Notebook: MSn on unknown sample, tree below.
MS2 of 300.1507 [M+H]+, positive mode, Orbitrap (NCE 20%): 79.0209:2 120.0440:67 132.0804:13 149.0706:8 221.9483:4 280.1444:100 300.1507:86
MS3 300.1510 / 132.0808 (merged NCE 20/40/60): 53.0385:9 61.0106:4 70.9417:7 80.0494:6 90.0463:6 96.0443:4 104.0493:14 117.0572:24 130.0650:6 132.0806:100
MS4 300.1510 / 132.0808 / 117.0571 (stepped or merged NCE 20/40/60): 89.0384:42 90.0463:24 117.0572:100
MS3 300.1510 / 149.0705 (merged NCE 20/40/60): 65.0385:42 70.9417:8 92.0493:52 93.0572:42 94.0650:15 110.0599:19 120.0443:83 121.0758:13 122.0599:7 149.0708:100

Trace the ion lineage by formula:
C17H19FN3O+, minus C8H9FN2O gives C9H10N+, minus CH3 gives C8H7N+
C17H19FN3O+, minus C9H10FN gives C8H9N2O+
1. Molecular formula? C17H18FN3O
2. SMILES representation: C(=O)(c1ccc(C)nc1)N1CCC(F)(c2cccnc2)CC1
